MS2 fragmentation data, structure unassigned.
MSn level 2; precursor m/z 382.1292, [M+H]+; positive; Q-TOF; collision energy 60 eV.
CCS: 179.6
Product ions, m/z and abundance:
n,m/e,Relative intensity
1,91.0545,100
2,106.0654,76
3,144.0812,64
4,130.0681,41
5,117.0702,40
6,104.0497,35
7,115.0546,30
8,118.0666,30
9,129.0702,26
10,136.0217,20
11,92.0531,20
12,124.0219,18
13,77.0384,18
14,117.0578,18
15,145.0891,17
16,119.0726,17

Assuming [M+H]+, what neutral mass results? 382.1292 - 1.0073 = 381.1219 Da.
Formula: C19H21F2NO3S, +2.4 ppm, RDBE 9 (one of 117 candidates at 10 ppm).
Annotated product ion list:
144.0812 C10H10N+, loss of C9H12F2O3S
136.0217 C7H6NS+, loss of C12H16F2O3
129.0702 C10H9+, loss of C9H13F2NO3S
124.0219 C6H6NS+, loss of C13H16F2O3
117.0702 C9H9+, loss of C10H13F2NO3S
115.0546 C9H7+, loss of C10H15F2NO3S
106.0654 C7H8N+, loss of C12H14F2O3S
104.0497 C7H6N+, loss of C12H16F2O3S
91.0545 C7H7+, loss of C12H15F2NO3S; benzyl/tropylium
So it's O=S(=O)(c1ccccc1N1CCC(c2ccccc2)C(CO)C1)C(F)F, which fits C19H21F2NO3S.
